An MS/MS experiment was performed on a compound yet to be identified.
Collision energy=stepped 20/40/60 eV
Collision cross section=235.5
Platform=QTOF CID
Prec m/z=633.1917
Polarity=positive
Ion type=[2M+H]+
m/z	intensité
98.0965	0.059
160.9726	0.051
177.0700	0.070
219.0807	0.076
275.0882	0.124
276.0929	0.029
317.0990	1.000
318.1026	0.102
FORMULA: C13H20N2O3S2
GROUPS: amide; sulfonamide; piperidine; thiophene
SMILES: c1(S(=O)(=O)NCC2CCN(C(C)=O)CC2)ccc(C)s1
